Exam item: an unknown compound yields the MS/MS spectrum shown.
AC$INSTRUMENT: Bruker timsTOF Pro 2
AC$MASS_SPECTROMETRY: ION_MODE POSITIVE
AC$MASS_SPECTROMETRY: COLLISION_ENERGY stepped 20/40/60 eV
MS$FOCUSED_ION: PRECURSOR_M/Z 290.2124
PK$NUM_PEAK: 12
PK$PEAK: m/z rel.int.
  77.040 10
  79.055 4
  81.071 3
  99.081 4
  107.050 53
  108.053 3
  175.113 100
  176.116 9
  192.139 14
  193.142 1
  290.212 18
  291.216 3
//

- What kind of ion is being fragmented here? [M+H]+
- Which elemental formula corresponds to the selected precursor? C18H28NO2+
- Which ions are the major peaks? 192.139 C12H18NO+; 175.113 C12H15O+; 107.050 C7H7O+
- Formula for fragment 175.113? C12H15O+
- Assign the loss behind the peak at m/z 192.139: C6H10O
- Formula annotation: C18H27NO2
- Detected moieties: secondary amine, benzene ring
- Annotation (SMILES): CC1(NCc2cccc(OC3CCCC3)c2)CCOCC1
